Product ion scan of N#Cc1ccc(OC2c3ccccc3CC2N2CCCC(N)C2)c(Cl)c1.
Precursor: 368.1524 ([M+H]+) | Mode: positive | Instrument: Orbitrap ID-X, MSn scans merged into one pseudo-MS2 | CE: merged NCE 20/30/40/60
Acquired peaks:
TALL (>30%) at m/z 115.054, 171.044, 198.128, 227.107.
MEDIUM (5-30%) at m/z 57.057, 70.065, 84.080, 99.092, 128.062, 129.070, 143.049, 351.126.
